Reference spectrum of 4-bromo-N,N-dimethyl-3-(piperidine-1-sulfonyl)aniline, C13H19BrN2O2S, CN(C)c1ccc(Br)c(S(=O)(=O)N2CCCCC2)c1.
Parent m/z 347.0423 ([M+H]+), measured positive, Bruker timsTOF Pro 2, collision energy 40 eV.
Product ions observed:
m/z 77.0389=0.05 C6H5+, 79.0542=0.07, 84.0809=1.00 C5H10N+, 104.0503=0.12, 106.0654=0.62, 118.0655=0.32 C8H8N+, 119.0730=0.40 C8H9N+, 120.0810=0.44 C8H10N+, 182.9683=0.06 C7H6BrN+, 183.9759=0.19 C7H7BrN+, 184.9836=0.34 C7H8BrN+, 189.1388=0.12, 197.9918=0.24 C8H9BrN+, 198.9989=0.32 C8H10BrN+, 253.1010=0.42 C12H17N2O2S+, 347.0423=0.14 C13H20BrN2O2S+.
Ion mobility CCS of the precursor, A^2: 174.8
